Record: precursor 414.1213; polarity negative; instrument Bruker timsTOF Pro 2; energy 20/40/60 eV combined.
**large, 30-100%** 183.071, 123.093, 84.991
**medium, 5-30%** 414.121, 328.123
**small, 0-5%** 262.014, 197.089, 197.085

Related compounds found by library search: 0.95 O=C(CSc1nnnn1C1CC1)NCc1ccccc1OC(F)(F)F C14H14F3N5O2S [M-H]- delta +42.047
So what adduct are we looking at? [M-H]-
MONOISOTOPIC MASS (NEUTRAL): 415.1290
So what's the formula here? C17H20F3N5O2S
Connectivity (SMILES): O=C(CSc1nnnn1C1CCCCC1)NCc1ccccc1OC(F)(F)F
